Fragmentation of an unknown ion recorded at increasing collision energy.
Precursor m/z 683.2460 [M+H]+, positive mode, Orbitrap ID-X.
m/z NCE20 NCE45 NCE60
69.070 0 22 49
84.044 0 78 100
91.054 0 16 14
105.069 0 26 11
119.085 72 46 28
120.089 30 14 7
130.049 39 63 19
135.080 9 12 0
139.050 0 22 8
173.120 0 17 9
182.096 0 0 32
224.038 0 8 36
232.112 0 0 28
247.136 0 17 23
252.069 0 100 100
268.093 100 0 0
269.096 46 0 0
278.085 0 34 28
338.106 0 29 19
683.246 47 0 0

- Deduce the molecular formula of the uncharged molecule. C35H42N2O8S2
- Molecular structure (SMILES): CCN1C(=CC=CC=CC=CC2=[N+](CCCCCC(=O)O)c3ccc(S(=O)(=O)O)cc3C2(C)C)C(C)(C)c2cc(S(=O)(=O)[O-])ccc21
